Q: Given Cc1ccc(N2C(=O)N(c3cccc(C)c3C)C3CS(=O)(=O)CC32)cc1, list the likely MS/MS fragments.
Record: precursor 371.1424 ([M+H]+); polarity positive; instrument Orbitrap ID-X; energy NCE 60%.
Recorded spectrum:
big peaks, >30%: [118.065,132.080,158.096]
mid-size peaks, 5-30%: [91.054,105.069,109.064,117.057,119.060,120.080,130.065,131.073,144.080,145.088,146.096,159.104,172.112]
